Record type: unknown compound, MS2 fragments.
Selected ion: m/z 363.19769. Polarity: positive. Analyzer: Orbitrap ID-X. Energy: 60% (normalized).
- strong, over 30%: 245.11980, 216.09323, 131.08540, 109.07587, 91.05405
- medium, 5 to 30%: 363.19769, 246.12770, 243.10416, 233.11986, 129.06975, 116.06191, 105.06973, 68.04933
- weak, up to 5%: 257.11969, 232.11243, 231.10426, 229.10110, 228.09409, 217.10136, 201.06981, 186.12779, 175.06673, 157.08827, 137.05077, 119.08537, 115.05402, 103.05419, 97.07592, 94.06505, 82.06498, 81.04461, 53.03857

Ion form [M+H]+; neutral M computed as 363.19769 - 1.0073 = 362.1904.
25 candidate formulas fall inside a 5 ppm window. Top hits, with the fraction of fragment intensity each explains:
C12H21F3N10 +0.4 ppm, 82%
C22H23FN4 -0.7 ppm, 100%
C21H30O3S -3.2 ppm, 75%
C19H24F2N4O -3.9 ppm, 96%
Taking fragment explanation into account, C22H23FN4 ranks highest (-0.7 ppm; RDBE 13).
Candidate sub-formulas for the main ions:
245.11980 C13H14FN4+, loss of C9H10
233.11986 C12H14FN4+, loss of C10H10
216.09323 C12H11FN3+, loss of C10H13N
131.08540 C10H11+, loss of C12H13FN4
129.06975 C10H9+, loss of C12H15FN4
109.07587 C6H9N2+, loss of C16H15FN2
91.05405 C7H7+, loss of C15H17FN4; benzyl/tropylium
Classification: Organoheterocyclic compounds / Tetrahydroisoquinolines
Record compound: Revaprazan [C22H23FN4] Cc1nc(Nc2ccc(F)cc2)nc(N2CCc3ccccc3C2C)c1C
